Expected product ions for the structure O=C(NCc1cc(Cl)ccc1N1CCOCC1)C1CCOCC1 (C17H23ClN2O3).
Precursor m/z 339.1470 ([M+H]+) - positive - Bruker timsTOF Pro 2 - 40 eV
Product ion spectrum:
[85.066,11] C5H9O+;
[152.027,11] C8H7ClN+;
[154.043,8] C8H9ClN+;
[168.058,7] C9H11ClN+;
[180.058,24] C10H11ClN+;
[182.074,30] C10H13ClN+;
[198.069,11] C10H13ClNO+;
[210.069,100] C11H13ClNO+
CCS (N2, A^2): 180.5
